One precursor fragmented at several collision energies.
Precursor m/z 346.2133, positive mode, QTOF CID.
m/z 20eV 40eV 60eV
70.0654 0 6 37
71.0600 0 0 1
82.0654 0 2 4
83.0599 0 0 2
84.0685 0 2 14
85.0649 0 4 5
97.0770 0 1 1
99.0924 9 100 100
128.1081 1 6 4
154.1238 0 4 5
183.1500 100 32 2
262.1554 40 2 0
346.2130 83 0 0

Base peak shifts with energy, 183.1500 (C10H19N2O+) first, then 99.0924 (C5H11N2+) at the top of the ramp.
- What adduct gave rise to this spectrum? [M+H]+
- Deduce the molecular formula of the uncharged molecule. C19H27N3O3
- Tentative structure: CC(C)CC(=O)N1CCN(CC(=O)N2CCOc3ccccc32)CC1
